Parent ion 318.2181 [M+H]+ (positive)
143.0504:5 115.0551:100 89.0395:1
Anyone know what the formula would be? C18H27N3O2
Which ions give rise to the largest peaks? 143.0504 C10H7O+, 115.0551 C9H7+
Which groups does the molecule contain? amide, tertiary amine, benzene ring
Can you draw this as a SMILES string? CCCNC(=O)C(C)NC(=O)C1(N(C)C)CCc2ccccc21
MS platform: Bruker timsTOF Pro 2
Energy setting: 60 eV
Collision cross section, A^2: 180.2
